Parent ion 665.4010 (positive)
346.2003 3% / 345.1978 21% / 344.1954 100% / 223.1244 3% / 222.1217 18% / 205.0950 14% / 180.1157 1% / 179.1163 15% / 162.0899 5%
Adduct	[2M+Na]+
Formula	C17H27N3O3
Groups	amide; urea; furan
Smiles	Cc1cc(C(C)NC(=O)NCC(=O)NC2CCCCC2)c(C)o1
Instrument	Bruker timsTOF Pro 2
Collision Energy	60 eV
Ccs	267.5
